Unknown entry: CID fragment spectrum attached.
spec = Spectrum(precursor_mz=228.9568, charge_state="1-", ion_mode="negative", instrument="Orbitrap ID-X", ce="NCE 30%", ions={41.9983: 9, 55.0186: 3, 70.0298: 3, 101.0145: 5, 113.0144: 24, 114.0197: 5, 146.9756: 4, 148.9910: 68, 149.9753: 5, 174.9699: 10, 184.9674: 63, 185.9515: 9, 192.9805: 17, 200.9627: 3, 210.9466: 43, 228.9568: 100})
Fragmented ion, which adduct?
[M-H]-
Chemical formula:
C8H4Cl2N2O2
Substructure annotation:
phenol; benzene ring; indole; aryl chloride
Translate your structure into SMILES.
O=Nc1c(O)[nH]c2c(Cl)c(Cl)ccc12
